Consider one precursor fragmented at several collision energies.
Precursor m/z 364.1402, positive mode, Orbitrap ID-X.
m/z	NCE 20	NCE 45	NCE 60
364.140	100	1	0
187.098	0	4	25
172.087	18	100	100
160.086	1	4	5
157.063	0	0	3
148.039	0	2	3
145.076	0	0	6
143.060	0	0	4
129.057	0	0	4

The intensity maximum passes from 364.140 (C19H18N5O3+) at low energy to 172.087 (C10H10N3+) at high energy.
{"adduct": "[M+H]+", "fragments": "187.098 C10H11N4+; 172.087 C10H10N3+", "formula": "C19H17N5O3", "smiles": "Cn1nc(-c2cccnc2)cc1CNC(=O)Cn1c(=O)oc2ccccc21"}
